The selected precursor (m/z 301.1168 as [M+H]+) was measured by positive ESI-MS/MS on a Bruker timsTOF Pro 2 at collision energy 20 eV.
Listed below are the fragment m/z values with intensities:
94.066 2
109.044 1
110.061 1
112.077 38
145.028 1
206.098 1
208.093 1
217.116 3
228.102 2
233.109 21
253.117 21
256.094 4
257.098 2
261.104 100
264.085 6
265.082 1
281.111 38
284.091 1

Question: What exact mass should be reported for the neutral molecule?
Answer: 300.1086
Question: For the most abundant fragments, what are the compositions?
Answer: 281.111 C14H15F2N2O2+; 261.104 C14H14FN2O2+; 112.077 C6H10NO+
Question: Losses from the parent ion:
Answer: FH (hydrogen fluoride) to 281.111
Question: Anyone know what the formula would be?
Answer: C14H15F3N2O2
Question: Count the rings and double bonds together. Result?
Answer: 7
Question: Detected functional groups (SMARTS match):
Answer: amide; benzene ring; piperidine; aryl fluoride
Question: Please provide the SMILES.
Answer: NC(=O)C1CCCN(C(=O)C(F)(F)c2ccc(F)cc2)C1
Question: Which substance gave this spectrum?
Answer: 1-[2,2-difluoro-2-(4-fluorophenyl)acetyl]piperidine-3-carboxamide
